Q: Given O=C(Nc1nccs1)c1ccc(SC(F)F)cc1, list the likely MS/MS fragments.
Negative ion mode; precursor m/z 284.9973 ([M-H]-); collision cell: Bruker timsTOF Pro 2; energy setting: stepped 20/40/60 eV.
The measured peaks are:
strong (>30%): 284.9980 [C11H7F2N2OS2-] 227.0096 176.0050
medium (5-30%): 97.9938 [C3H2N2S-] 132.9989 [C7H3NS-] 233.9925 [C10H6N2OS2-] 207.0029
weak (<5%): 108.0036 [C6H4S-]
Collision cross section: 168.3
